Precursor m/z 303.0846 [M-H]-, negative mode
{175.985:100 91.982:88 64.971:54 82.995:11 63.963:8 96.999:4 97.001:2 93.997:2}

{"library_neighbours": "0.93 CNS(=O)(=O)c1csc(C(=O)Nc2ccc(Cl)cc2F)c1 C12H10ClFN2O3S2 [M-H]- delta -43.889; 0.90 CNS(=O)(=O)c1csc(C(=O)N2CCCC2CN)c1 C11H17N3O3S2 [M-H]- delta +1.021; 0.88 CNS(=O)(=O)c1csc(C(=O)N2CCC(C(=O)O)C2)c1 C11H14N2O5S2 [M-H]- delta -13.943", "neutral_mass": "304.0915", "formula": "C12H20N2O3S2", "fragments": "175.985 C5H6NO2S2-; 96.999 C4H3NS-; 91.982 CH2NO2S-; 82.995 C4H3S-; 64.971 HO2S-; 63.963 O2S-", "smiles": "CNS(=O)(=O)c1csc(C(=O)NC(C)C(C)(C)C)c1", "name": "N-(3,3-dimethylbutan-2-yl)-4-(methylsulfamoyl)thiophene-2-carboxamide", "instrument": "Bruker timsTOF Pro 2", "collision_energy": "40 eV", "ccs": "179.2"}
